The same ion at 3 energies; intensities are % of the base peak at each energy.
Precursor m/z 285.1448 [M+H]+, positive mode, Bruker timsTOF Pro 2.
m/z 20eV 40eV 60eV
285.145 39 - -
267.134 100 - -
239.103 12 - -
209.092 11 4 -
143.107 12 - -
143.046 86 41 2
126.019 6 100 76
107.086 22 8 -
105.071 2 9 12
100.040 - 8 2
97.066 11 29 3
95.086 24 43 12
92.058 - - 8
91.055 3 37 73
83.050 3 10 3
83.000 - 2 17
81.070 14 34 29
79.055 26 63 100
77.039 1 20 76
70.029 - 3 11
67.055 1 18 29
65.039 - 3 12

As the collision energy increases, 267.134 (C13H19N2O4+) gives way to 79.055 (C6H7+) as the dominant ion.
{"fragments": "267.134 C13H19N2O4+; 239.103 C11H15N2O4+; 209.092 C10H13N2O3+; 143.107 C8H15O2+; 143.046 C5H7N2O3+; 126.019 C5H4NO3+; 107.086 C8H11+; 105.071 C8H9+", "formula": "C13H20N2O5", "smiles": "COc1cc(C(=O)NC(CCO)C2CCOCC2)on1"}
